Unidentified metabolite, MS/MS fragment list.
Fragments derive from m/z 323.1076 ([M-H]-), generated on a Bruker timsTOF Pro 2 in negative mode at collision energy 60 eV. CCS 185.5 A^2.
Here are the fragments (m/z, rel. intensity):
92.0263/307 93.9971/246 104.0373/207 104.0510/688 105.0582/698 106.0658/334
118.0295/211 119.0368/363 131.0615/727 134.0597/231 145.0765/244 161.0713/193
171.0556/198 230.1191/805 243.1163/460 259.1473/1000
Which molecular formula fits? C15H20N2O4S. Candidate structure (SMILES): CNS(=O)(=O)c1ccc(C(=O)N2CCC3(CCOC3)C2)cc1.
